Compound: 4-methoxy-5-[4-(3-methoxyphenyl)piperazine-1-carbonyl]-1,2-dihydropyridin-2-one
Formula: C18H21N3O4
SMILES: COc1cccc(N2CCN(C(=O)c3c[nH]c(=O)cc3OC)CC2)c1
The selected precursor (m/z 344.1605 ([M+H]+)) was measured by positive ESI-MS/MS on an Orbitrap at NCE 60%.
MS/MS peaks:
-----
    (56.049 7)
    (91.054 8)
    (92.997 8)
    (95.024 8)
    (109.028 6)
    (109.039 24)
    (121.065 18)
    (124.039 10)
    (150.091 48)
    (152.034 100)
    (160.088 7)
    (161.060 8)
    (176.083 6)
    (193.134 16)
-----
